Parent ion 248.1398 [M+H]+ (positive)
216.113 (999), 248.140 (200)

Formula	C13H17N3O2
Rdbe	7
Class	Organoheterocyclic compounds > Benzimidazoles > 2-benzimidazolylcarbamic acid esters
Smiles	N(C(=O)OC)c1nc2ccc(CCCC)cc2[nH]1
Name	Parbendazole
Instrument	Orbitrap ID-X
Collision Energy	30% (normalized)
